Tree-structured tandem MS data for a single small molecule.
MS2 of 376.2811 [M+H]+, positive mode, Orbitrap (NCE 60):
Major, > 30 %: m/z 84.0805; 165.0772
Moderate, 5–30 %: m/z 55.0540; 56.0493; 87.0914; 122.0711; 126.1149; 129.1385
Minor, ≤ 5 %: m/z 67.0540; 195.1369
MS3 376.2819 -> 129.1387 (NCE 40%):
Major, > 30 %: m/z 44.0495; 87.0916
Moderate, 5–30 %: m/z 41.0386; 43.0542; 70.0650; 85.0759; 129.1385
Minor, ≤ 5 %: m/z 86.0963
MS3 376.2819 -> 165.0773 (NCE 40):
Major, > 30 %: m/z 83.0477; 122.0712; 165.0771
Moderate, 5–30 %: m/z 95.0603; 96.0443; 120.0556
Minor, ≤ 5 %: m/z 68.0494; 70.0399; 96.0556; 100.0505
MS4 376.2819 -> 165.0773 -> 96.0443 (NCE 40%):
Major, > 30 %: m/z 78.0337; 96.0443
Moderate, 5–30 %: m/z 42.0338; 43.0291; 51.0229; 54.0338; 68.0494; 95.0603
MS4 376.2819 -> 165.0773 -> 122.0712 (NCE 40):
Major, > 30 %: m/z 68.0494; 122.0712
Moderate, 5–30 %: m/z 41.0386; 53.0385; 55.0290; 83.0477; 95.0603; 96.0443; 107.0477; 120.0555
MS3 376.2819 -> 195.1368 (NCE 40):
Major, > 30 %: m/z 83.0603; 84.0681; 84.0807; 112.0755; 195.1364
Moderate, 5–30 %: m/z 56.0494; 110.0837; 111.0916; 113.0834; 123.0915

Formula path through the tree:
C19H34N7O+ -(C12H17N5O)-> C7H17N2+
C19H34N7O+ -(C12H25N3)-> C7H9N4O+ -(C2H3N3)-> C5H6NO+
C19H34N7O+ -(C12H25N3)-> C7H9N4O+ -(CHNO)-> C6H8N3+
C19H34N7O+ -(C9H17N4)-> C10H17N3O+
FORMULA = C19H33N7O
SMILES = CC(C)N1CCN(C2CCN(C(=O)NC3CCc4ncnn4C3)CC2)CC1
